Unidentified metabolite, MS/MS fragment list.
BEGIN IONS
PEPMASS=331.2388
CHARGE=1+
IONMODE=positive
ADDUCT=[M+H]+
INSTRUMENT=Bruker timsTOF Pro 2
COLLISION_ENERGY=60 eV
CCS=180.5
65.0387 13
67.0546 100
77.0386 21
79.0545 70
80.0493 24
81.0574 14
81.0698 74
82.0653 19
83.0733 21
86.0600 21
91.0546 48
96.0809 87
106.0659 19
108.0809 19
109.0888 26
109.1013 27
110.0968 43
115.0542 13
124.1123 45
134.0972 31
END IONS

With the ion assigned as [M+H]+, the free molecule has mass 331.2388 - 1.0073 = 330.2315.
Accurate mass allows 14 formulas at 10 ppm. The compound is C20H30N2O2 (+2.4 ppm, 7 rings plus double bonds).
Formulas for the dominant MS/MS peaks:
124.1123 C8H14N+, loss of C12H17NO2
110.0968 C7H12N+, loss of C13H19NO2
96.0809 C6H10N+, loss of C14H21NO2
91.0546 C7H7+, loss of C13H24N2O2; benzyl/tropylium
81.0698 C6H9+, loss of C14H22N2O2
79.0545 C6H7+, loss of C14H24N2O2
67.0546 C5H7+, loss of C15H24N2O2
Cleaved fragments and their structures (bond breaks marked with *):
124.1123 *N1CCCC1C1CCC1
91.0546 *C(*)c1ccccc1
81.0698 *CC(*)C1CCC1
79.0545 *c1ccccc1
Hence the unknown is CC(O)CC(CNC(=O)N1CCCC1C1CCC1)c1ccccc1, corresponding to C20H30N2O2.
